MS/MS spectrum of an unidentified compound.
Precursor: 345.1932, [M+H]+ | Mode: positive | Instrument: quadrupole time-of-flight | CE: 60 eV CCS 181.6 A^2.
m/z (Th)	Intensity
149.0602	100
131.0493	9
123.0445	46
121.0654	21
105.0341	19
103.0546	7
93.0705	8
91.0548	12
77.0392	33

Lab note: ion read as [M+H]+, so M = 345.1932 - 1.0073 = 344.1859 Da.
Entry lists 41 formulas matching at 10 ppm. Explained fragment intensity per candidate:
C11H24N10OS +1.2 ppm, 100%
C18H24N4O3 +3.1 ppm, 100%
C12H25N8O2P +6.1 ppm, 100%
Tied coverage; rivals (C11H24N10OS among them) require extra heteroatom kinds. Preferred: C18H24N4O3, +3.1 ppm, RDBE 9.
Identify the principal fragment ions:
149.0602 C9H9O2+, loss of C9H16N4O
131.0493 C9H7O+, loss of C9H18N4O2
123.0445 C7H7O2+, loss of C11H18N4O
121.0654 C8H9O+, loss of C10H16N4O2
105.0341 C7H5O+, loss of C11H20N4O2
103.0546 C8H7+, loss of C10H18N4O3
93.0705 C7H9+, loss of C11H16N4O3
91.0548 C7H7+, loss of C11H18N4O3; benzyl/tropylium
77.0392 C6H5+, loss of C12H20N4O3; phenyl
Fragment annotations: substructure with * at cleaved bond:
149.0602 *Cc1ccc2c(c1)OCCO2
All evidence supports C18H24N4O3 with the connectivity Cn1cnnc1CC1(O)CCCN(Cc2ccc3c(c2)OCCO3)C1.
Stereo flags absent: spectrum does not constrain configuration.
